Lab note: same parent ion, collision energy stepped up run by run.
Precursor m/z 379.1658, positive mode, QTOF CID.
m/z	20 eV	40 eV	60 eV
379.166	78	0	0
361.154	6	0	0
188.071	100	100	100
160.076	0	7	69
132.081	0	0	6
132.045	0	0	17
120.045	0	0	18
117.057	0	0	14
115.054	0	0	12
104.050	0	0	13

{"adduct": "[M+H]+", "formula": "C22H22N2O4", "smiles": "c1ccc(C2CN(C(=O)c3ccc(N4CCCC4=O)cc3)CC2C(=O)O)cc1"}
